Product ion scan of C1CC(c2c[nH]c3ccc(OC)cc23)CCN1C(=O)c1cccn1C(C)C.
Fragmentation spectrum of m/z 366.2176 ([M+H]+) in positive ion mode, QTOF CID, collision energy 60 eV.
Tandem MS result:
+++ (over 30%): [94.029 [C5H4NO+]]
++ (5 to 30%): [66.034 [C4H4N+], 130.066 [C9H8N+], 136.076 [C8H10NO+], 158.061 [C10H8NO+], 160.076 [C10H10NO+], 173.084 [C11H11NO+]]
Ion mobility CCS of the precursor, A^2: 193.3
